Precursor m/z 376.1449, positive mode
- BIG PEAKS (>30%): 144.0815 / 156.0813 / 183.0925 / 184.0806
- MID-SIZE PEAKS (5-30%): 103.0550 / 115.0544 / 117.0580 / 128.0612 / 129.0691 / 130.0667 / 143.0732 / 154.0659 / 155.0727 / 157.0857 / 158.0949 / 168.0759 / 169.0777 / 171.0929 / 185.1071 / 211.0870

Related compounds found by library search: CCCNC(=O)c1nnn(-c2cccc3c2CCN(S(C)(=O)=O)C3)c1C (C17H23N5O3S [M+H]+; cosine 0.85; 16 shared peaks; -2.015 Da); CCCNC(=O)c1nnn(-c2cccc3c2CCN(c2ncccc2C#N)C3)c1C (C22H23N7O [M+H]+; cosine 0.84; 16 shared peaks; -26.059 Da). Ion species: [M+H]+. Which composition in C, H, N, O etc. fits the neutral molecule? C17H21N5O3S. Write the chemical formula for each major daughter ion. 184.0806 C9H14NOS+, 183.0925 C12H11N2+, 130.0667 C9H8N+. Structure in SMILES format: Cc1c(C(=O)NC2CC2)nnn1-c1cccc2c1CCN(S(C)(=O)=O)C2. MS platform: Bruker timsTOF Pro 2. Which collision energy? 60 eV. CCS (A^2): 188.2.
